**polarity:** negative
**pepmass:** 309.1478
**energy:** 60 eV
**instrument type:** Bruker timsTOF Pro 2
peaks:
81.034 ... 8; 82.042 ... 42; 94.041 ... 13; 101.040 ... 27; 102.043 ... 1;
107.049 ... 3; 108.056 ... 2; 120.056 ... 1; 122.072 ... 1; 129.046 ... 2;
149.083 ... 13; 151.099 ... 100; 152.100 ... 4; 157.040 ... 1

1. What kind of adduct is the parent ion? [M-H]-
2. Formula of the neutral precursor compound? C16H18N6O
3. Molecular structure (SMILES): N1(C(=O)Cc2n[nH]c3ccccc23)CCCC(c2nnc[nH]2)C1
